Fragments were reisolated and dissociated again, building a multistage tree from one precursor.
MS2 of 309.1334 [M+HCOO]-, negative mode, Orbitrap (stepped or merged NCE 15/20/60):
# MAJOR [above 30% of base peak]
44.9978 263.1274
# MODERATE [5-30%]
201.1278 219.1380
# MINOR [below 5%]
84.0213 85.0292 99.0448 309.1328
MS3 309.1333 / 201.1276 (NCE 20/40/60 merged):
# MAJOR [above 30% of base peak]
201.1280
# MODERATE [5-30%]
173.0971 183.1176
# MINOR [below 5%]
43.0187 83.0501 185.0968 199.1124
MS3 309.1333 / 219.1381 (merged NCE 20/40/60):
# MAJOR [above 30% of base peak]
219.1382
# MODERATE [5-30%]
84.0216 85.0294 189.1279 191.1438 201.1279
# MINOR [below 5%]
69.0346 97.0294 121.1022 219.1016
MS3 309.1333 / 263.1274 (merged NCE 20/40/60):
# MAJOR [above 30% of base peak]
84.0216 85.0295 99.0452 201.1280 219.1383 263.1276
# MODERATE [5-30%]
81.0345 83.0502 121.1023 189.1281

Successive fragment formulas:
C16H21O6-, minus C2H4O5 gives C14H17O-
C16H21O6-, minus C2H2O4 gives C14H19O2-
C16H21O6-, minus CH2O2 gives C15H19O4-
Q: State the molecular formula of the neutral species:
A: C15H20O4
Q: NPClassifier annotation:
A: Terpenoids / Sesquiterpenoids
Q: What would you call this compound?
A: (6Z,10E)-4-hydroxy-6-(hydroxymethyl)-10-methyl-3-methylidene-3a,4,5,8,9,11a-hexahydrocyclodeca[b]furan-2-one
Q: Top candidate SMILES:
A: OCC1=CCCC(C)=CC2OC(=O)C(=C)C2C(O)C1
